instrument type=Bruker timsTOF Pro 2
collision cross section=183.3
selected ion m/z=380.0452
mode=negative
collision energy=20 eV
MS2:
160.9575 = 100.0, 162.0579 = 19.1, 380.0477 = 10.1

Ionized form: [M-H]-
Give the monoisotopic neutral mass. 381.0535
Formula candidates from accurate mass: C17H17ClNO5P (-2.1 ppm), C18H17Cl2NO4 (-2.6 ppm), C18H15ClF2NO2P (+7.3 ppm); 163 CHNOPSFCl formulas within 10 ppm
Predicted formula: C18H17Cl2NO4
What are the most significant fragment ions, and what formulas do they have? 162.0579 C9H8NO2-; 160.9575 C6H3Cl2O-
SMILES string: O=C1CCc2ccc(OCC(O)COc3ccc(Cl)cc3Cl)cc2N1
